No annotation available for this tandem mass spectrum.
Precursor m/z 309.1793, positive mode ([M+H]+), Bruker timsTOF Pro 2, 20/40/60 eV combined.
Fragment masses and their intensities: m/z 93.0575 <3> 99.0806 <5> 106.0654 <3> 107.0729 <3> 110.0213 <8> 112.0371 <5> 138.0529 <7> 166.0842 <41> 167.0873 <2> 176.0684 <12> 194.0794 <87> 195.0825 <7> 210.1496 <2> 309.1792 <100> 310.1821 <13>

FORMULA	C14H23F3N2O2
GROUPS	amide; tertiary amine; piperidine; trifluoromethyl
SMILES	CC1(CNC(=O)C2CCN(CC(F)(F)F)CC2)CCCO1
